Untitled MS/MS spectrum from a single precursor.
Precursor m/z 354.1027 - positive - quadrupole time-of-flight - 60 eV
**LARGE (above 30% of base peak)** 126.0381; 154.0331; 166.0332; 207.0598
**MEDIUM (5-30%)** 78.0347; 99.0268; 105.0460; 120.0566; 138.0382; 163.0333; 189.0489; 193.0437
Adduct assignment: [M+H]+. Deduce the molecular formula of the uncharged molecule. C17H15N5O2S. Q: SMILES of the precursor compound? Cc1sc2[nH]c(CCc3nc(-c4ccccn4)no3)nc(=O)c2c1C.
